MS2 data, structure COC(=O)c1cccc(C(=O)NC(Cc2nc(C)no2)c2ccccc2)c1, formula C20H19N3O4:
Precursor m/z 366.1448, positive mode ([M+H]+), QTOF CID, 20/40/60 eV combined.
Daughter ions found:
moderate [5-30%]: [103.018 [C7H3O+]	103.055 [C8H7+]	135.045 [C8H7O2+]	180.066 [C9H10NO3+]	268.097 [C16H14NO3+]]
major [above 30% of base peak]: [131.050 [C9H7O+]	163.040 [C9H7O3+]	187.088 [C11H11N2O+]]
Ion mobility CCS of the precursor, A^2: 190.8
